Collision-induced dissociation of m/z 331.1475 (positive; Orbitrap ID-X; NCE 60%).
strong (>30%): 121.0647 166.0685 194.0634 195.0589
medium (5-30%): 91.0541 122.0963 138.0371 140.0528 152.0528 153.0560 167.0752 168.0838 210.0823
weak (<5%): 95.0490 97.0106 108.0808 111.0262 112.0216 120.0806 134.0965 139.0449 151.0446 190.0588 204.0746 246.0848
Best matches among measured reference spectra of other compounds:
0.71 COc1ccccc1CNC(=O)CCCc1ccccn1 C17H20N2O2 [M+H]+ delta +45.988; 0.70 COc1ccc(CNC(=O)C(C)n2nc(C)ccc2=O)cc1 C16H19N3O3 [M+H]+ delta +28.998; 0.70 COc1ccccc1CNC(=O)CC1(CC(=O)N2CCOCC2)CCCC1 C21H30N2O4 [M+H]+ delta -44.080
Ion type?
[M+H]+
Chemical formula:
C18H22N2O2S
Diagnostic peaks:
91.0541 = benzyl/tropylium
Canonical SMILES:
CCN1CCCc2cc(C(=O)NCc3cccc(OC)c3)sc21
Name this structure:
7-ETHYL-N-[(3-METHOXYPHENYL)METHYL]-4H,5H,6H,7H-THIENO[2,3-B]PYRIDINE-2-CARBOXAMIDE
